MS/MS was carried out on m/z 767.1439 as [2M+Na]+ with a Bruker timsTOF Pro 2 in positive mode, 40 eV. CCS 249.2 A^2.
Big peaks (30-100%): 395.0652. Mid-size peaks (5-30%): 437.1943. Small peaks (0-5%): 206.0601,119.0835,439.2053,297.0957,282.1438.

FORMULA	C16H15F3N2O3S
GROUPS	sulfonamide; benzene ring; pyridine; morpholine; trifluoromethyl
SMILES	O=S(=O)(c1cccnc1C(F)(F)F)N1CCOCC1c1ccccc1
